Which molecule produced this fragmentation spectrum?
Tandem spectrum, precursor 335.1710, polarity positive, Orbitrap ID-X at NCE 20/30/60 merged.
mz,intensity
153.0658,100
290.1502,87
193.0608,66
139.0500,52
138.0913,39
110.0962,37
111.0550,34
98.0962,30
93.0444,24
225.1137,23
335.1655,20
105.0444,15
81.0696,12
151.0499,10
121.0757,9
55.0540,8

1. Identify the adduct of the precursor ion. [M+H]+
2. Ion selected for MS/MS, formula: C16H23N4O4+
3. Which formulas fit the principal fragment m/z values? 290.1502 C15H20N3O3+, 193.0608 C9H9N2O3+, 153.0658 C7H9N2O2+, 139.0500 C6H7N2O2+, 138.0913 C8H12NO+
4. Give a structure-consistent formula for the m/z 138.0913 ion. C8H12NO+
5. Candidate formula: C16H22N4O4
6. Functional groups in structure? ester; amide; methoxy; secondary amine; pyridine
7. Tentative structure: c1ccc(C(=O)OC)nc1NC(=O)CNC1(C(N)=O)CCCCC1
